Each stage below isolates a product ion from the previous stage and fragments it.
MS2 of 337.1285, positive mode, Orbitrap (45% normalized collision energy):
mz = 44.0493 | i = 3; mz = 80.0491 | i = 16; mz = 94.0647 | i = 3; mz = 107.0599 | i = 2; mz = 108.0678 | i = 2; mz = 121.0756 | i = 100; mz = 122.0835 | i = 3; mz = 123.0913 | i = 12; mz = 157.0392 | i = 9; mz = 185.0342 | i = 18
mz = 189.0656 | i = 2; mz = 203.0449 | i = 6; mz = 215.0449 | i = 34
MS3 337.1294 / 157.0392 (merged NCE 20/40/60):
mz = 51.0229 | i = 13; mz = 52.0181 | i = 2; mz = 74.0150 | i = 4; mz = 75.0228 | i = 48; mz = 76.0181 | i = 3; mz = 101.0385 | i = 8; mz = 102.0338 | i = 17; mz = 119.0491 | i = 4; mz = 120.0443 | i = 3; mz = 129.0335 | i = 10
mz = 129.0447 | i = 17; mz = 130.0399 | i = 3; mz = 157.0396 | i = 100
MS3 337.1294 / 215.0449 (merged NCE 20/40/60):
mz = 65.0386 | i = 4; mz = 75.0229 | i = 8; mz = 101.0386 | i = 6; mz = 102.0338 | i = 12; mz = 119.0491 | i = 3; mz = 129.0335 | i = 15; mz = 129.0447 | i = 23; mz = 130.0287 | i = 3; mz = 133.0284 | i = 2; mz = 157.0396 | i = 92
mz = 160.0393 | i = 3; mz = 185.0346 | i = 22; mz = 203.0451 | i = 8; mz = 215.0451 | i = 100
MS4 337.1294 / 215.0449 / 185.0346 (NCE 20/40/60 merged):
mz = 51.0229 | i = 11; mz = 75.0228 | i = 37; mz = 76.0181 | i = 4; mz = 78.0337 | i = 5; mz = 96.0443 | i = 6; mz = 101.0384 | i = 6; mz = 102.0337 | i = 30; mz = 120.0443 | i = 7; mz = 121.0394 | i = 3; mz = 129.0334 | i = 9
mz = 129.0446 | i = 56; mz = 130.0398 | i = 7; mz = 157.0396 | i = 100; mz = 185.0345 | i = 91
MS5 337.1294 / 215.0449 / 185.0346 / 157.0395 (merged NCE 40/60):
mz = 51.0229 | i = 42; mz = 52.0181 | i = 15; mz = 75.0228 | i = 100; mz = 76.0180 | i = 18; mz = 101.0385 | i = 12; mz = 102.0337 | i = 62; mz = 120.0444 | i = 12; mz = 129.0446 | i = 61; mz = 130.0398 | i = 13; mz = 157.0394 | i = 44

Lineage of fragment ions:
C18H17N4O3+, minus C9H12N2O2 gives C9H5N2O+
C18H17N4O3+, minus C7H10N2 gives C11H7N2O3+, minus CH2O gives C10H5N2O2+, minus CO gives C9H5N2O+
Ion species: [M+H]+. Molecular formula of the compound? C18H16N4O3. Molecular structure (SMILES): CN(Cc1ccncc1)C(=O)c1cn[nH]c1-c1ccc2c(c1)OCO2. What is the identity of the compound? 5-(1,3-dioxaindan-5-yl)-N-methyl-N-[(pyridin-4-yl)methyl]-1H-pyrazole-4-carboxamide.
